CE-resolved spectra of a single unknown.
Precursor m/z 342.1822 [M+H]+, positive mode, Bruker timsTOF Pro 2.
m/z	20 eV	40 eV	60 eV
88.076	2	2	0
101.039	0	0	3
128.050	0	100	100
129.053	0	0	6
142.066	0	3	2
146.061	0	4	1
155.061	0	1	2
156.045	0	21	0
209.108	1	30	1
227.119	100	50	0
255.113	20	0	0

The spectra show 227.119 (C14H15N2O+) as the strongest signal at low energy, with 128.050 (C9H6N+) taking its place at high energy.
Composition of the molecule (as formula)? C19H23N3O3. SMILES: CC(C)C(NC(=O)c1nccc2ccccc12)C(=O)N1CCOCC1.
